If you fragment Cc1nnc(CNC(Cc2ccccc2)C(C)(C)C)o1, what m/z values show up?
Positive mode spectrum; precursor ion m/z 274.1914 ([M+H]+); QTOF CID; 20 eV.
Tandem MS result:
# dominant (above 30% of base peak)
190.1595, 105.0701
# intermediate (5-30%)
114.0665, 91.0544, 85.0398
# minor (below 5%)
161.1328
CCS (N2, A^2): 165.7
